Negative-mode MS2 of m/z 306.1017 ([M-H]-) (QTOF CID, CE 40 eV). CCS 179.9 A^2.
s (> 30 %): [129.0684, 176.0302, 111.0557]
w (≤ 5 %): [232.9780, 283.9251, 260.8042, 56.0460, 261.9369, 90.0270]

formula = C15H18ClN3O2
fragments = 129.0684 C5H9N2O2-; 111.0557 C5H7N2O-
smiles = O=C(NCCc1c[nH]c2ccc(Cl)cc12)C1CC(O)CN1
